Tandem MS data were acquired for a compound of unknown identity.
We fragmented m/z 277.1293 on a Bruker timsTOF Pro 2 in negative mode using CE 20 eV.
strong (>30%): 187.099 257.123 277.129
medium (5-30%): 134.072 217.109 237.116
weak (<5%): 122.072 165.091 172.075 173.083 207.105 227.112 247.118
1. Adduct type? [M-H]-
2. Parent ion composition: C11H16F3N4O-
3. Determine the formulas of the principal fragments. 257.123 C11H15F2N4O-; 247.118 C10H14F3N4-; 237.116 C11H14FN4O-; 217.109 C11H13N4O-; 134.072 C7H8N3-
4. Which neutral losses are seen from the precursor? FH (hydrogen fluoride) to 257.123, CH2O (formaldehyde) to 247.118
5. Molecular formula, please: C11H17F3N4O
6. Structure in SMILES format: CN(CC1OCCC1c1nc(C)n[nH]1)CC(F)(F)F
